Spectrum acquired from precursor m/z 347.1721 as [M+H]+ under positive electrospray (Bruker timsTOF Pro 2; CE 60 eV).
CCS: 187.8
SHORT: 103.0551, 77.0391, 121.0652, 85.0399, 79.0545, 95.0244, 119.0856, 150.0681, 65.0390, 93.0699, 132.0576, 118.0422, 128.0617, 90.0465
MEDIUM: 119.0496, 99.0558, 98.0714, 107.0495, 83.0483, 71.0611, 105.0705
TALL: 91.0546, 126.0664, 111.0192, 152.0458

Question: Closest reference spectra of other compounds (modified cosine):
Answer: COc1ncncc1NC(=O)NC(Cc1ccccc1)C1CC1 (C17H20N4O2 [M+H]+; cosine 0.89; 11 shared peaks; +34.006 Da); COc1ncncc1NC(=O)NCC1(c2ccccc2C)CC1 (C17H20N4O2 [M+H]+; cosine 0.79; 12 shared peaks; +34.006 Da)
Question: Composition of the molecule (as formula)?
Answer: C17H22N4O4
Question: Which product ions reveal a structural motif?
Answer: 91.0546 = benzyl/tropylium; 77.0391 = phenyl
Question: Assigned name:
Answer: 3-[1-(4-ethoxyphenyl)-2-methoxyethyl]-1-(4-methoxypyrimidin-5-yl)urea
Question: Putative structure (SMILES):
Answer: CCOc1ccc(C(COC)NC(=O)Nc2cncnc2OC)cc1
